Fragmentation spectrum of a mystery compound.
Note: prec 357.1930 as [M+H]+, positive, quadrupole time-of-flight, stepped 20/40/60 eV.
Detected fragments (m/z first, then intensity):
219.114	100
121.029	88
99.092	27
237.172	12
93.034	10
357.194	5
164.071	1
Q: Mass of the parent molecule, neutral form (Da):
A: 356.1848
Q: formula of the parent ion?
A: C19H25N4O3+
Q: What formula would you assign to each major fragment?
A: 237.172 C12H21N4O+, 219.114 C12H15N2O2+, 121.029 C7H5O2+, 99.092 C5H11N2+, 93.034 C6H5O+
Q: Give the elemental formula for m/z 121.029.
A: C7H5O2+
Q: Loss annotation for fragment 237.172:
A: C7H4O2
Q: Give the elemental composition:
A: C19H24N4O3
Q: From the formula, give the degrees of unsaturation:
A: 10
Q: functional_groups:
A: amide; phenol; tertiary amine; benzene ring; piperazine
Q: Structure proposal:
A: O=C(c1ccc(O)cc1)N1CCN(Cc2nc(C3CCCC3)no2)CC1
